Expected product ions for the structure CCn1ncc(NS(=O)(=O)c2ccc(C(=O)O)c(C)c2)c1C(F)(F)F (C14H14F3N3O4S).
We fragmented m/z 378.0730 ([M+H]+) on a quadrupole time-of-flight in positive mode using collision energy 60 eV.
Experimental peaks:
strong (>30%): 77.039 117.026 124.028 144.037 164.043
medium (5-30%): 79.055 89.039 90.016 90.046 91.055 97.015 109.011 118.042 135.044 137.032 147.061 155.017 174.071 183.012 202.078
CCS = 184.0
